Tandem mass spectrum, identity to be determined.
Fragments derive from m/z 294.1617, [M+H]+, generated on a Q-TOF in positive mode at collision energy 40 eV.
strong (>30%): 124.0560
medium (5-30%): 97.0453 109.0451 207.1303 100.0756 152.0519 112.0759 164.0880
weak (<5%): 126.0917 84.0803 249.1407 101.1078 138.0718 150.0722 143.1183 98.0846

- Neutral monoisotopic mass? 293.1540
- What's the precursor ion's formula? C15H21FN3O2+
- Fragment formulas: 124.0560 C7H7FN+, 109.0451 C7H6F+, 97.0453 C6H6F+
- The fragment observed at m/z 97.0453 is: C6H6F+
- m/z 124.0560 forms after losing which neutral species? C8H14N2O2
- Class-specific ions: 109.0451 = fluorobenzyl
- What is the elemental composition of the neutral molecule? C15H20FN3O2
- Calculate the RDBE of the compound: 7
- Contained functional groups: amide, tertiary amine, benzene ring, aryl fluoride
- SMILES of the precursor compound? CC(=O)N1CCCN(C(C(N)=O)c2ccc(F)cc2)CC1
